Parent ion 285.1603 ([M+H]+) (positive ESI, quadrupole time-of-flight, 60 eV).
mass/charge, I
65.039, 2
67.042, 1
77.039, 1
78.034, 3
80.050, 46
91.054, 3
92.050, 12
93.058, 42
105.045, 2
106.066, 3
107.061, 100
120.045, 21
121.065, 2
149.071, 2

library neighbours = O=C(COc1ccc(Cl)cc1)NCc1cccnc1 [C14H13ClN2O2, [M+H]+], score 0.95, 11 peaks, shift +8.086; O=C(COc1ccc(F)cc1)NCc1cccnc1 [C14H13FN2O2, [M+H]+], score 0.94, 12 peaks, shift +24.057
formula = C17H20N2O2
fragments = 120.045 C7H6NO+; 107.061 C6H7N2+; 93.058 C6H7N+; 92.050 C6H6N+; 80.050 C5H6N+
smiles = Cc1cc(C)c(OCC(=O)NCc2cccnc2)c(C)c1
